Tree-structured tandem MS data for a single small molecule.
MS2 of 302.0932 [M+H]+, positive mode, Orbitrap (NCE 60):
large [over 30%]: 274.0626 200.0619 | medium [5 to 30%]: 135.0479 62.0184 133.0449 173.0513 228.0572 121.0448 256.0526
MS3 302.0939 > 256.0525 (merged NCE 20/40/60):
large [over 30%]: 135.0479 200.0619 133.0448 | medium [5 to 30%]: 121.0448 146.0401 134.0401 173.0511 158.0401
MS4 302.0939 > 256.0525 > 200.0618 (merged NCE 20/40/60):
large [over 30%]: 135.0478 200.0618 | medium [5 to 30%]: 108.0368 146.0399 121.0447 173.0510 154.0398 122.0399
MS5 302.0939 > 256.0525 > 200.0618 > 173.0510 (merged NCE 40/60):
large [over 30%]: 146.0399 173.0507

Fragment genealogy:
C15H13FN3O3+ -(C2H6O)-> C13H7FN3O2+ -(C2O2)-> C11H7FN3+ -(CHN)-> C10H6FN2+
{"formula": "C15H12FN3O3", "smiles": "CCOC(=O)c1cn2cc(-c3ccc(F)cc3)[nH]c(=O)c2n1"}
